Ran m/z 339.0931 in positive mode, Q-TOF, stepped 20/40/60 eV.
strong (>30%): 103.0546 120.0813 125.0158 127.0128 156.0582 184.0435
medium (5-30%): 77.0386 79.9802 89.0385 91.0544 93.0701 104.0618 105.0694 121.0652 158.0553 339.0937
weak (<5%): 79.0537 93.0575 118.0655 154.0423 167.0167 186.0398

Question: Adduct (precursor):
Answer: [M+H]+
Question: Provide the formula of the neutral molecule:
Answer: C16H19ClN2O2S
Question: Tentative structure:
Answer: CC(c1ccc(S(N)(=O)=O)cc1)N(C)Cc1ccccc1Cl
Question: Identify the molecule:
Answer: 4-(1-{[(2-chlorophenyl)methyl](methyl)amino}ethyl)benzene-1-sulfonamide
